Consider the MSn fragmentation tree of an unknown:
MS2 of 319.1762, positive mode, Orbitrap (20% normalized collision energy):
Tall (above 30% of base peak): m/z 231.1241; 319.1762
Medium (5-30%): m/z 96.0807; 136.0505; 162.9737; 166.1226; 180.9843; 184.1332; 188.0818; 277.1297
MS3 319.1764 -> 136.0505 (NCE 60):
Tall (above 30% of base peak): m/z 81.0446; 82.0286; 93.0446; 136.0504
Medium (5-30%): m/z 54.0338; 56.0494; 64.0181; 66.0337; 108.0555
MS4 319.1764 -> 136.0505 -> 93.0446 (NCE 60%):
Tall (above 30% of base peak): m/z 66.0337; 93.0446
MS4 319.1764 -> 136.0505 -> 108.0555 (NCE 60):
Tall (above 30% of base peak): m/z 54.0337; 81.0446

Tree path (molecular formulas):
C16H23N4O3+ -(C10H17NO2)-> C6H6N3O+ -(CHNO)-> C5H5N2+
C16H23N4O3+ -(C10H17NO2)-> C6H6N3O+ -(CO)-> C5H6N3+
adduct: [M+H]+
formula: C16H22N4O3
smiles: CCCOCC(=O)N1CCC(n2c(=O)[nH]c3cccnc32)CC1
